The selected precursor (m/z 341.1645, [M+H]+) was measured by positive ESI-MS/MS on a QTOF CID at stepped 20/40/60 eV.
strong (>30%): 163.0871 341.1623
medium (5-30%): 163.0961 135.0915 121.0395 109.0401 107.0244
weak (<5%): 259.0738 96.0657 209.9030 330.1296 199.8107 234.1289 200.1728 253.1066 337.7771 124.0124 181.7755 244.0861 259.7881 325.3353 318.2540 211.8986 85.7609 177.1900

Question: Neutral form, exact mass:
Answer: 340.1569
Question: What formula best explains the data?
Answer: C15H24N4O3S
Question: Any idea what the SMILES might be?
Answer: CC1CCn2cc(C(=O)N3CC(C)C(CS(N)(=O)=O)C3)nc2C1
